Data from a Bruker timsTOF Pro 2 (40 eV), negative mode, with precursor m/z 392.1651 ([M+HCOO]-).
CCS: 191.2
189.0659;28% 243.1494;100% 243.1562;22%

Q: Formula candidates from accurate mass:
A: C18H25N3O2S (+0.4 ppm), C10H21N9O5 (+1.0 ppm), C13H28F2NO5P (-1.2 ppm); 49 CHNOPSFCl formulas within 10 ppm
Q: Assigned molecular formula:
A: C18H25N3O2S
Q: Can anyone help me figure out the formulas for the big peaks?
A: 243.1494 C15H19N2O-; 189.0659 C10H9N2O2-
Q: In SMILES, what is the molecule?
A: S1CCN(C(=O)C(Cc2ccccc2)NC(N)=O)C2CCCCC12
Q: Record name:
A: [1-(octahydro-2H-1,4-benzothiazin-4-yl)-1-oxo-3-phenylpropan-2-yl]urea
